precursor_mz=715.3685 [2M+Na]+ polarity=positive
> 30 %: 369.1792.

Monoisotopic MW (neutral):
346.1893
Proposed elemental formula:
C19H26N2O4
Instrument:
Bruker timsTOF Pro 2
Collision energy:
20 eV
Collision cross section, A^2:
268.5
